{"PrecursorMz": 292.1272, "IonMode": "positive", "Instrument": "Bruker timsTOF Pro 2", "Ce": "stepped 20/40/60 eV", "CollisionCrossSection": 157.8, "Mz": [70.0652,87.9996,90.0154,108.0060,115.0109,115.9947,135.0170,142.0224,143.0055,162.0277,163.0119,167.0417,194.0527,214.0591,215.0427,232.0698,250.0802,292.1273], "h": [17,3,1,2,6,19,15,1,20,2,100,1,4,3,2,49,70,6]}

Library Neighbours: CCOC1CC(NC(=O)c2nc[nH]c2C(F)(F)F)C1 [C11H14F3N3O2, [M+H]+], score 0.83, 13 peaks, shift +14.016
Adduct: [M+H]+
Formula: C12H16F3N3O2
Fragments: 250.0802 C9H11F3N3O2+; 232.0698 C9H9F3N3O+; 163.0119 C5H2F3N2O+
Smiles: CC(C)OC1CC(NC(=O)c2nc[nH]c2C(F)(F)F)C1
Name: N-[(1s,3s)-3-(propan-2-yloxy)cyclobutyl]-5-(trifluoromethyl)-1H-imidazole-4-carboxamide
